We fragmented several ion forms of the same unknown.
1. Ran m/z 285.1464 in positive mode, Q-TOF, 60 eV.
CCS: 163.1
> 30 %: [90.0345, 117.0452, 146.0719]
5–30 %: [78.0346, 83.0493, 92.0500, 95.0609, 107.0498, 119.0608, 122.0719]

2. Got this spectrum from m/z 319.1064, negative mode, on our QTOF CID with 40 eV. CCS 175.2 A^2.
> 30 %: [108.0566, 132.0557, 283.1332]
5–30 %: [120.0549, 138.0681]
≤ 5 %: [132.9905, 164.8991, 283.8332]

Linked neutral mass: 284.1391 from 285.1464 as [M+H]+; 284.1370 from 319.1064 as [M+Cl]-
1. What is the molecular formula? C14H16N6O
2. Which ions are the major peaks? from the [M+Cl]- precursor, 132.0557 C7H6N3-, 120.0549 C6H6N3-, 108.0566 C5H6N3-
3. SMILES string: Cc1ccc(NCC2CCOC2c2ncn[nH]2)nc1C#N
